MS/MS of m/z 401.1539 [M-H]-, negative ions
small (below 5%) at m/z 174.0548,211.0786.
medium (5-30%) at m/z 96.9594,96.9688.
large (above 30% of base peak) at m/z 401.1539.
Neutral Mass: 402.1613
Candidate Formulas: C13H22N8O7 (+0.1 ppm), C21H26N2O4S (-0.4 ppm), C24H22F4O (+1.2 ppm), C13H25ClF6N4O (-2.3 ppm), C20H31ClO4S (-4.9 ppm); 70 CHNOPSFCl formulas within 5 ppm
Formula: C21H26N2O4S
Smiles: Cc1c(C)c(C)c(S(=O)(=O)Nc2ccc3c(c2)C(=O)N(C)CCO3)c(C)c1C
Instrument: Orbitrap ID-X
Collision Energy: NCE 20
